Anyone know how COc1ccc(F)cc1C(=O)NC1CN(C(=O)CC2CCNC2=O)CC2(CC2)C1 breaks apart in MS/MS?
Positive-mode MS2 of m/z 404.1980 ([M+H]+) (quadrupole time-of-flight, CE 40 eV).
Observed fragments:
93.070 7
98.060 23
108.081 6
110.097 84
126.055 95
153.035 100
262.124 6
279.151 41
CCS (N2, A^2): 194.1
